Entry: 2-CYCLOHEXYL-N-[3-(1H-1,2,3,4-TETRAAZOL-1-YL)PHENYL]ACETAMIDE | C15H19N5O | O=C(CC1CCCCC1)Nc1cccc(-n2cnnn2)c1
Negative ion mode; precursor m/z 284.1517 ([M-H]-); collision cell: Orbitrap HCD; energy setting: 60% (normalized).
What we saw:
- Minor (<5%): 172.051
- Moderate (5-30%): 90.034 104.037 158.035 41.014 117.045
- Major (>30%): 131.048 132.056
